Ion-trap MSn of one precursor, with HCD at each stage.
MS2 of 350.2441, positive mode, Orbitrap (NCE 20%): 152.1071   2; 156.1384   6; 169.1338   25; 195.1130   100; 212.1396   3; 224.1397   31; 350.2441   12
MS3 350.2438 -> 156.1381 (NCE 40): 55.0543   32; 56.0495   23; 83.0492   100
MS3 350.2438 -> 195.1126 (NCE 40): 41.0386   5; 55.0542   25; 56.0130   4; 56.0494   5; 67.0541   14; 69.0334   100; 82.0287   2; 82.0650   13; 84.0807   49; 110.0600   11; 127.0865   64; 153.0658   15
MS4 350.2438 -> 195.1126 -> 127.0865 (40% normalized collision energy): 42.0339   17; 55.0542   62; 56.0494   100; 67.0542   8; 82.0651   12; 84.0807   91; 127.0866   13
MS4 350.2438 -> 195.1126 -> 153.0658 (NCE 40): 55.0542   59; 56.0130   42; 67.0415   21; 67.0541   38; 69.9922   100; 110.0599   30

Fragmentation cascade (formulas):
C19H32N3O3+ -(C10H14N2O2)-> C9H18NO+
C19H32N3O3+ -(C9H17NO)-> C10H15N2O2+ -(C4H4O)-> C6H11N2O+
C19H32N3O3+ -(C9H17NO)-> C10H15N2O2+ -(C3H6)-> C7H9N2O2+
Which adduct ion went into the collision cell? [M+H]+. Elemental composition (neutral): C19H31N3O3. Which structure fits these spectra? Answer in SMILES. O1CC=C(C(C)(C)CNC(=O)NC2CCN(C(=O)C3CC3)CC2)CC1.
